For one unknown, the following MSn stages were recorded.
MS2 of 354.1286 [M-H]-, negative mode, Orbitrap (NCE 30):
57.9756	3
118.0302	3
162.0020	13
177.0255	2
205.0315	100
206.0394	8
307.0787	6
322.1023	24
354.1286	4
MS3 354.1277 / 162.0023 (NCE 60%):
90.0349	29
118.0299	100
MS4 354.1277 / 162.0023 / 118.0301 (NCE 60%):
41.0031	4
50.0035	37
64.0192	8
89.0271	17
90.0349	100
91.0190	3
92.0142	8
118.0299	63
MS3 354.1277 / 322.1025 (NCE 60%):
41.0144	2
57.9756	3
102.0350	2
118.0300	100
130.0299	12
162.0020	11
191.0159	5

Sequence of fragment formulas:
C19H20N3O2S-, minus CH4O gives C18H16N3OS-
{"formula": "C19H21N3O2S", "smiles": "COc1ccc(-c2nc(SCC(Cc3ccccc3)OC)n[nH]2)cc1"}
